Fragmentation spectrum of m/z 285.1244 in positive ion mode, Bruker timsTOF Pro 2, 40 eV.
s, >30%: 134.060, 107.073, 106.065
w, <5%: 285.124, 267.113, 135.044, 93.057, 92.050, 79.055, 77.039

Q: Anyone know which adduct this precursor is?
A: [M+H]+
Q: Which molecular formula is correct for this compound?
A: C16H16N2O3
Q: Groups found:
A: carboxylic acid, amide, benzene ring, pyridine
Q: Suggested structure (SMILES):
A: Cc1ccc(CC(=O)Nc2ccc(C(=O)O)c(C)c2)cn1
